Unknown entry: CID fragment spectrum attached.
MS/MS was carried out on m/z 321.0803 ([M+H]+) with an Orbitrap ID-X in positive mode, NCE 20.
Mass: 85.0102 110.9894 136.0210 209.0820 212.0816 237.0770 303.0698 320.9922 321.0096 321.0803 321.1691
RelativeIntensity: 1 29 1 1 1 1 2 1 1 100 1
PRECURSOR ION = C17H13N4OS+
FORMULA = C17H12N4OS
GROUPS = amide; benzene ring; thiophene
SMILES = O=C(Nc1ccc2nn(-c3ccccc3)nc2c1)c1cccs1
